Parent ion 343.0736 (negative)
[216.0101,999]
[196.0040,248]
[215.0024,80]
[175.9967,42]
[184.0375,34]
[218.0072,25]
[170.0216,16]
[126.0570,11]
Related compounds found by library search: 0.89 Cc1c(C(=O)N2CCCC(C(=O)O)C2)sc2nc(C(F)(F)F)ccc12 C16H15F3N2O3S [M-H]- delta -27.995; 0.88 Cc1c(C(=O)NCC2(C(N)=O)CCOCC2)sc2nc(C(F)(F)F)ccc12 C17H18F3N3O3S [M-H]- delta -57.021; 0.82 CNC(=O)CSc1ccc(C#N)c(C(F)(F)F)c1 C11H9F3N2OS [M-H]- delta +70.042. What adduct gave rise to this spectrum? [M-H]-. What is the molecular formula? C15H15F3N2O2S. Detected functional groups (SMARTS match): amide; alcohol; pyridine; thiophene; trifluoromethyl. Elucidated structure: Cc1c(C(=O)NCC2(O)CCC2)sc2nc(C(F)(F)F)ccc12. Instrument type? Bruker timsTOF Pro 2. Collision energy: 40 eV. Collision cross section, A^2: 176.6.
